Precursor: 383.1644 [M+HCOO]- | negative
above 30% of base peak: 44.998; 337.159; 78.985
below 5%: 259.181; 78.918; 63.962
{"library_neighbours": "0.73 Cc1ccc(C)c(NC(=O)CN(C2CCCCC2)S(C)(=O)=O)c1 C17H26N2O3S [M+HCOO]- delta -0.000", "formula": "C17H26N2O3S", "fragments": "337.159 C17H25N2O3S-; 259.181 C16H23N2O-; 78.985 CH3O2S-", "groups": "amide, sulfonamide, benzene ring", "smiles": "O=S(C)(=O)N(CC(=O)NC(C)c1ccccc1)C1CCCCC1", "instrument": "Orbitrap ID-X", "collision_energy": "NCE 20%"}
